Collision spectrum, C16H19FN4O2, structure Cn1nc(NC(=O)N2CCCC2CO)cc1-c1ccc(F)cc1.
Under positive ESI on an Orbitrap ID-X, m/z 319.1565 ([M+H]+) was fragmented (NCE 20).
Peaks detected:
192.093=100 [C10H11FN3+] 102.091=81 [C5H12NO+] 218.073=40 [C11H9FN3O+] 319.157=39 [C16H20FN4O2+] 128.070=10 [C6H10NO2+] 84.081=10 [C5H10N+] 85.065=2 [C5H9O+]
